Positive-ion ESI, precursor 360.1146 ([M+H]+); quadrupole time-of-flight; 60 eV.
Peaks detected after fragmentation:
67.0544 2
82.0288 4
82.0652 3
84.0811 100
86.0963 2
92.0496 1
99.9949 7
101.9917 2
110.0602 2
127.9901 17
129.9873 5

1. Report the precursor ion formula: C15H23ClN3O3S+
2. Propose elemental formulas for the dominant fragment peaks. 127.9901 C5H3ClNO+, 99.9949 C4H3ClN+, 84.0811 C5H10N+, 82.0652 C5H8N+, 82.0288 C4H4NO+
3. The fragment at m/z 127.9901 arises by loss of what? C10H20N2O2S
4. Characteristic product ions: 84.0811 = tetrahydropyridinium (piperidine type)
5. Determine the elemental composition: C15H22ClN3O3S
6. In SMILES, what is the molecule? O=C(c1cc(Cl)c[nH]1)N1CCCC(S(=O)(=O)NC2CCCC2)C1
